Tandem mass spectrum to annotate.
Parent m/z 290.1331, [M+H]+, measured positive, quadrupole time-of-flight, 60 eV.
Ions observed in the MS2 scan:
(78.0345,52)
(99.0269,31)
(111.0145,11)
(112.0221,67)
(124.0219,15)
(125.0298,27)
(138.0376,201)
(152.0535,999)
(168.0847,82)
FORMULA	C15H19N3OS
SMILES	CC(C)(C)c1csc(C(C)NC(=O)c2ccccn2)n1
